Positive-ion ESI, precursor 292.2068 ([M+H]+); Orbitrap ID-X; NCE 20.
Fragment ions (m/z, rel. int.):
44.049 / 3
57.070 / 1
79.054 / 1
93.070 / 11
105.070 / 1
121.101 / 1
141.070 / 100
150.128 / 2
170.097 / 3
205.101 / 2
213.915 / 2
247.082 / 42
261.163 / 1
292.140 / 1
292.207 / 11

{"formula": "C21H25N", "smiles": "c1cc(CN(C)CC=CC#CC(C)(C)C)c2ccccc2c1", "name": "terbinafine"}
